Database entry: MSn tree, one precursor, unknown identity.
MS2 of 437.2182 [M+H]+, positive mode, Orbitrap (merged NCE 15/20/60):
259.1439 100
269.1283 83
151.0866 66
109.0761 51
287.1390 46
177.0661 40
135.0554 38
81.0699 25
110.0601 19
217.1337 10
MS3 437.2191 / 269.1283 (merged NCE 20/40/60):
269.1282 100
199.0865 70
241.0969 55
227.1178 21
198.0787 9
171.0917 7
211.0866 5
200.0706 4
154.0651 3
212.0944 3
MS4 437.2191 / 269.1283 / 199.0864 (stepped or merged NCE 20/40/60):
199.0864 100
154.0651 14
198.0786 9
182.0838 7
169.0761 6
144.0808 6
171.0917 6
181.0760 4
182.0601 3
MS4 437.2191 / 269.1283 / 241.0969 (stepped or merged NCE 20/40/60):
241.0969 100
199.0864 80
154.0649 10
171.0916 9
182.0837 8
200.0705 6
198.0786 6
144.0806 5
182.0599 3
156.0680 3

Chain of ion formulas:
C24H29N4O4+, minus C8H12N2O2 gives C16H17N2O2+, minus C4H6O gives C12H11N2O+
C24H29N4O4+, minus C8H12N2O2 gives C16H17N2O2+, minus C2H4 gives C14H13N2O2+
Formula: C24H28N4O4
Smiles: CC(=O)Nc1cccc(NC(=O)C2CCC(C(=O)Nc3cccc(NC(C)=O)c3)CC2)c1
